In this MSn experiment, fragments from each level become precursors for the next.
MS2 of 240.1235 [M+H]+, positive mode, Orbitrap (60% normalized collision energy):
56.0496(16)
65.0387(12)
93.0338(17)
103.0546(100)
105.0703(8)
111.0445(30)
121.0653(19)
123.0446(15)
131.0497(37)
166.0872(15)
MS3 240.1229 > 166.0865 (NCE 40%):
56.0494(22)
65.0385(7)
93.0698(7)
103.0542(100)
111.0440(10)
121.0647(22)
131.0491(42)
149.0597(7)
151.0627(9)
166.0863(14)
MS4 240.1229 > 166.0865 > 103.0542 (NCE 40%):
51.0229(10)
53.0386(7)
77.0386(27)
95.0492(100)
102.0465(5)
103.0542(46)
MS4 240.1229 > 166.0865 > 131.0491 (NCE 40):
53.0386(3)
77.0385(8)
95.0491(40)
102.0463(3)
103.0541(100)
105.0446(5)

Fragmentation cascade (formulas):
C12H18NO4+ -(C3H6O2)-> C9H12NO2+ -(CH5NO2)-> C8H7+
C12H18NO4+ -(C3H6O2)-> C9H12NO2+ -(H5NO)-> C9H7O+
Assigned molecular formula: C12H17NO4
Molecular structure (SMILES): CCOC(=O)C(C)(N)Cc1ccc(O)c(O)c1
What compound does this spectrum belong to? Methyldopate
